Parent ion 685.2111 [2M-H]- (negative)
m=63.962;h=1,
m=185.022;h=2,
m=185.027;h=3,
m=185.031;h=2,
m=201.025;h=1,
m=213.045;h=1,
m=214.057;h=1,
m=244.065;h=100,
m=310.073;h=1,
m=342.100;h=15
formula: C15H21NO6S
smiles: c1cc(COC)cc(S(=O)(=O)N(C)C2CC(C(=O)O)C2)c1OC
instrument: Bruker timsTOF Pro 2
collision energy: 60 eV
ccs: 244.7
